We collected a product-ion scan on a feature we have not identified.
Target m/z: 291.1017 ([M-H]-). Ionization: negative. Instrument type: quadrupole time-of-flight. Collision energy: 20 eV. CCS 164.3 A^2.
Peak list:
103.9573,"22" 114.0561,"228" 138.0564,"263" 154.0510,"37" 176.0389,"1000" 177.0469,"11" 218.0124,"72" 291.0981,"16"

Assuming [M-H]-, subtracting the adduct gives 291.1017 + 1.0073 = 292.1090 Da for the neutral.
Even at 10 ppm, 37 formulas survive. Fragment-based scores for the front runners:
C13H17N4O2P +0.2 ppm, 99%
C11H20N2O5S -1.1 ppm, 100%
C9H14F2N6O3 -1.9 ppm, 94%
C12H13FN6O2 +2.0 ppm, 99%
C12H22ClN2O2P -6.0 ppm, 99%
Under C11H20N2O5S, m/z 103.9573 reads as C2O3S-; under C13H17N4O2P it has no valid formula.
Most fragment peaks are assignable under C11H20N2O5S, so it is kept (-1.1 ppm, RDBE 3).
Main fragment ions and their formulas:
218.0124 C7H8NO5S-, loss of diethylamine (C4H11N)
176.0389 C6H10NO3S-, loss of C5H9NO2
154.0510 C7H8NO3-, loss of C4H11NO2S
138.0564 C7H8NO2-, loss of C4H11NO3S
114.0561 C5H8NO2-, loss of C6H11NO3S
Substructure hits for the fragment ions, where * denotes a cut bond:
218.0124 *S(=O)(=O)CC(=O)N1CCCC1C(=O)O
176.0389 *C(=O)CS(=O)(=O)N(CC)CC
154.0510 *CC(=O)N1CCCC1C(=O)O
138.0564 *CC(=O)N1CCCC1C(*)=O
Identified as N1(C(=O)CS(=O)(=O)N(CC)CC)CCCC1C(=O)O (molecular formula C11H20N2O5S).
